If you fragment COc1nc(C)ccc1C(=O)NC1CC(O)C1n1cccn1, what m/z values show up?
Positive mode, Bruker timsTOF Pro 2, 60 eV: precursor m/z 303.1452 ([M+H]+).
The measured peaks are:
150.0559 / 502 <C8H8NO2+>
138.0557 / 24 <C7H8NO2+>
122.0611 / 60 <C7H8NO+>
120.0454 / 273 <C7H6NO+>
107.0375 / 129
94.0661 / 119 <C6H8N+>
92.0504 / 1000 <C6H6N+>
79.0424 / 45 <C5H5N+>
77.0395 / 29 <C6H5+>
